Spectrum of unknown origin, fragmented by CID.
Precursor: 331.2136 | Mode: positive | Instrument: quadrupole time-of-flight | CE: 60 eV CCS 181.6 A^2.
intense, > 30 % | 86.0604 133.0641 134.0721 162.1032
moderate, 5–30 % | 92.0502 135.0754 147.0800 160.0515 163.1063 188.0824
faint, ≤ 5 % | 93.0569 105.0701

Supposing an [M+H]+ ion, M works out to 331.2136 - 1.0073 = 330.2063 Da.
Considering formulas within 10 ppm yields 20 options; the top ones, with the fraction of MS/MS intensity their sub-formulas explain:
C11H26N10S +0.2 ppm, 95%
C9H28FN8O2P +1.9 ppm, 92%
C18H26N4O2 +2.3 ppm, 95%
C11H23FN10O +6.9 ppm, 89%
C16H25F3N4 +9.7 ppm, 88%
The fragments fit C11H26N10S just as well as C18H26N4O2, but the true formula is C18H26N4O2 (+2.3 ppm, RDBE 8).
Peak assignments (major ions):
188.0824 C10H10N3O+, loss of C8H17NO
162.1032 C9H12N3+, loss of C9H15NO2
160.0515 C8H6N3O+, loss of C10H21NO
134.0721 C7H8N3+, loss of C11H19NO2
92.0502 C6H6N+, loss of C12H21N3O2
86.0604 C4H8NO+, loss of C14H19N3O
Substructure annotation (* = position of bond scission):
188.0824 *C(=O)Nc1nc2ccccc2n1CC
162.1032 *Nc1nc2ccccc2n1CC
160.0515 *C(=O)Nc1nc2ccccc2n1*
134.0721 *Nc1nc2ccccc2n1*
Identity: 4-(2,2-dimethylpropanamido)-N-(1-ethyl-1H-1,3-benzodiazol-2-yl)butanamide, C18H26N4O2, structure CCn1c(NC(=O)CCCNC(=O)C(C)(C)C)nc2ccccc21.
